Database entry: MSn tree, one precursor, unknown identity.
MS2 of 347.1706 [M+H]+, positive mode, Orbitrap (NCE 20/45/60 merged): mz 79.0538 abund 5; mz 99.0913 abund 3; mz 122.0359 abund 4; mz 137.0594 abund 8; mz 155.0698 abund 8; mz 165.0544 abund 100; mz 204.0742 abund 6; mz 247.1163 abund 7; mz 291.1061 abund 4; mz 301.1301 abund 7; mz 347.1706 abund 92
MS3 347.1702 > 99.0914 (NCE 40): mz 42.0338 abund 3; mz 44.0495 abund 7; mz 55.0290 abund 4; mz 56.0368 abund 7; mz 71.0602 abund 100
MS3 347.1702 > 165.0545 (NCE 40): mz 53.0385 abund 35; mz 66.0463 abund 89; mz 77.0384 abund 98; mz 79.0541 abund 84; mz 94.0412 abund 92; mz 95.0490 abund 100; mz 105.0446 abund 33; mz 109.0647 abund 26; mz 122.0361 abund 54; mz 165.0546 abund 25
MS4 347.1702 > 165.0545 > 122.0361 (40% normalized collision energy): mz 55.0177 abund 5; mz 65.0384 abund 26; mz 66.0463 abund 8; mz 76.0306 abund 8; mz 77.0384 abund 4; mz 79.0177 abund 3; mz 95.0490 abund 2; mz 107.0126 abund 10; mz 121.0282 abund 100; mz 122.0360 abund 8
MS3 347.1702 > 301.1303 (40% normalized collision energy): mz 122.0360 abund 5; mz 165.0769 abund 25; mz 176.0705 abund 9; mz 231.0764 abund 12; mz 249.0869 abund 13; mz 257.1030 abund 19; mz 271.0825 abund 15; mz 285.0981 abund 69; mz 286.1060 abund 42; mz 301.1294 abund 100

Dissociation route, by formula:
C17H23N4O4+ -(C8H14N4O)-> C9H9O3+ -(C2H3O)-> C7H6O2+
C17H23N4O4+ -(C2H6O)-> C15H17N4O3+
{"formula": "C17H22N4O4", "smiles": "CN(C)c1nc(OCC)ncc1NC(=O)c1ccc(OC)c(OC)c1"}
